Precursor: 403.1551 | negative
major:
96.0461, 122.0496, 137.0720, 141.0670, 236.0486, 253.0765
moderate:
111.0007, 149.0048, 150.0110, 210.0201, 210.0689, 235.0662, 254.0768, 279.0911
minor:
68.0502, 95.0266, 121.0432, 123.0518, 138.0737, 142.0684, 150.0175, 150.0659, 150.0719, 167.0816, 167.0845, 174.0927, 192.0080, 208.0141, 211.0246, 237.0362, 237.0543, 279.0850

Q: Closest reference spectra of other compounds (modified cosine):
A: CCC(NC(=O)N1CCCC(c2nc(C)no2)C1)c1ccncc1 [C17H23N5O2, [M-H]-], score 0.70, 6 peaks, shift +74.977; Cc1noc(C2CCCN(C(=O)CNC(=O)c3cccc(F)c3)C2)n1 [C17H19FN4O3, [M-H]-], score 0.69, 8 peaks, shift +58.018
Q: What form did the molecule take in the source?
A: [M-H]-
Q: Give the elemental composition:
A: C20H25ClN4O3
Q: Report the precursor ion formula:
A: C20H24ClN4O3-
Q: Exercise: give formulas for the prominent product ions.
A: 236.0486 C12H11ClNO2-, 141.0670 C6H9N2O2-, 137.0720 C7H9N2O-, 111.0007 C6H4Cl-, 96.0461 C5H6NO-
Q: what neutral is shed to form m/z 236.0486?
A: C8H13N3O
Q: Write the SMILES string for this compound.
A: Cc1noc(C2CCCN(C(=O)C(NC(=O)c3ccc(Cl)cc3)C(C)C)C2)n1
Q: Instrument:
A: Bruker timsTOF Pro 2
Q: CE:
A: 40 eV
Q: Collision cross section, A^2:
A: 202.7
